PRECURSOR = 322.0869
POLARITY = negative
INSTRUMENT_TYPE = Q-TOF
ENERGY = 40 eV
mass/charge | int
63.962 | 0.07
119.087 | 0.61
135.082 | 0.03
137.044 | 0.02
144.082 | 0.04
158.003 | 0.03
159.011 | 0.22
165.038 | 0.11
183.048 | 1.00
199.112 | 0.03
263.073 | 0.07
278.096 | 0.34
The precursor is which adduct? [M-H]-
Neutral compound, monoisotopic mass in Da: 323.0940
Precursor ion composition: C14H16N3O4S-
Assigned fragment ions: 278.096 C13H16N3O2S-, 183.048 C9H11O2S-, 165.038 C9H9OS-, 119.087 C9H11-, 63.962 O2S-
Fragment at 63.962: O2S-
What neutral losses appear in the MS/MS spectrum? CO2 (carbon dioxide) to 278.096
Formula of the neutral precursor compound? C14H17N3O4S
Calculate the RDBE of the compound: 8
Identify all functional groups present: carboxylic acid, aniline nitrogen, sulfonamide, benzene ring, pyrazole
Propose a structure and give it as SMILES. Cc1cc(C)c(S(=O)(=O)Nc2cnn(C)c2C(=O)O)c(C)c1
